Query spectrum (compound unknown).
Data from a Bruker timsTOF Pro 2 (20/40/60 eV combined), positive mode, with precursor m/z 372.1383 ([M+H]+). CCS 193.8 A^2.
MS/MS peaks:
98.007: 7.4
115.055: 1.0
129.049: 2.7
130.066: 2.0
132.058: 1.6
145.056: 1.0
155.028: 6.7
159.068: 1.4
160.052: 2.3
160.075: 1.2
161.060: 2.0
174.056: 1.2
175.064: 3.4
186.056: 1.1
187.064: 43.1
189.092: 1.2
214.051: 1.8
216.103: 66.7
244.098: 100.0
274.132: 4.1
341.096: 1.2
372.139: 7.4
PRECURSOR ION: C19H22N3O3S+
FORMULA: C19H21N3O3S
RDBE: 11
SMILES: CCOc1cc2c(c3[nH]c(C(=O)N(C)Cc4cscn4)cc13)OC(C)C2
